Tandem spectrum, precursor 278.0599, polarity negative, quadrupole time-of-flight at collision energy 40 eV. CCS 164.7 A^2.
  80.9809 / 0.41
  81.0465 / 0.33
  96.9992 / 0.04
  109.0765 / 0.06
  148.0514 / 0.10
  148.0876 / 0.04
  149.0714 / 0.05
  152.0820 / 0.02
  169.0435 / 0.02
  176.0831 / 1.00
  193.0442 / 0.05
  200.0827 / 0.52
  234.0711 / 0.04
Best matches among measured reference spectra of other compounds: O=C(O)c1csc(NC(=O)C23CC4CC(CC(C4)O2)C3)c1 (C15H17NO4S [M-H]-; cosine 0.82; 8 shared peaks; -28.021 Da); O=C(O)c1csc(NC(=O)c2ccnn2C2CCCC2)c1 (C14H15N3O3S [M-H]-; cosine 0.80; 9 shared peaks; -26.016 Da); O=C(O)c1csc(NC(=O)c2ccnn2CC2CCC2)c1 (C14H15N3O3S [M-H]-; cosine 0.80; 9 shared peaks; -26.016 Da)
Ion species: [M-H]-
Candidate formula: C12H13N3O3S
Key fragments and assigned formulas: 109.0765 C6H9N2-, 81.0465 C4H5N2-, 80.9809 C4HS-
What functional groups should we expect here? carboxylic acid, amide, thiophene, pyrazole
Tentative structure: CCn1nc(C)cc1C(=O)Nc1cc(C(=O)O)cs1
